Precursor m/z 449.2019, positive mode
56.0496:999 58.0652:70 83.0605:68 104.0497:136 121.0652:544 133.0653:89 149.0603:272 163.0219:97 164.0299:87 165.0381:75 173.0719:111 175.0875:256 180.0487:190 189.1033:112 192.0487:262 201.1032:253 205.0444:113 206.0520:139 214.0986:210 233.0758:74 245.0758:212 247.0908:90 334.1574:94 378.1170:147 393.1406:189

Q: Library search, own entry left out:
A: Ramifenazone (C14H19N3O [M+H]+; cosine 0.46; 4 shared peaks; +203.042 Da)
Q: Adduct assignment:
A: [M+H]+
Q: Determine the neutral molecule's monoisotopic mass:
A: 448.1933
Q: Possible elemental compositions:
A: C23H35Cl2FO3 (-0.2 ppm), C22H29FN4O3S (+0.4 ppm), C25H28N4O2S (+3.0 ppm), C22H38ClO3PS (-4.8 ppm); 94 CHNOPSFCl formulas within 5 ppm
Q: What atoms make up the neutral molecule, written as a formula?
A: C25H28N4O2S
Q: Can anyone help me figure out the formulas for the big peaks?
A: 393.1406 C21H21N4O2S+; 247.0908 C13H15N2OS+; 245.0758 C13H13N2OS+; 206.0520 C10H10N2OS+; 205.0444 C10H9N2OS+; 189.1033 C11H13N2O+; 175.0875 C10H11N2O+; 173.0719 C10H9N2O+
Q: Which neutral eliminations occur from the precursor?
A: C4H8 (butene) to 393.1406
Q: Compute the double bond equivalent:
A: 14
Q: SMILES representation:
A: COc1ccc(-n2c(C(C)(C)C)csc2=Nc2c(C)n(C)n(-c3ccccc3)c2=O)cc1
Q: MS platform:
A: Orbitrap ID-X
Q: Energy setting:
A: 60% (normalized)
